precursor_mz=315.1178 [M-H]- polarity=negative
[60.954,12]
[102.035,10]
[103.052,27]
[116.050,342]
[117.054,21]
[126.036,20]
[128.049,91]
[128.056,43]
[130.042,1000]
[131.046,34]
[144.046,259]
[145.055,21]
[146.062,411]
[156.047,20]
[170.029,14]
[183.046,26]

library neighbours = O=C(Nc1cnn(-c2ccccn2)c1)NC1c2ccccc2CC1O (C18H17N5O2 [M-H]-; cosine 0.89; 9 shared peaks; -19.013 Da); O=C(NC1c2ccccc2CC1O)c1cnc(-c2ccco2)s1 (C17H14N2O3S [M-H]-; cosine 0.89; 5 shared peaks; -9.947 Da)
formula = C17H20N2O2S
smiles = CC(C)Cc1ncc(C(=O)NC2c3ccccc3CC2O)s1
name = N-[(1R,2S)-2-hydroxy-2,3-dihydro-1H-inden-1-yl]-2-(2-methylpropyl)-1,3-thiazole-5-carboxamide
instrument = Bruker timsTOF Pro 2
collision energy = 60 eV
ccs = 182.5
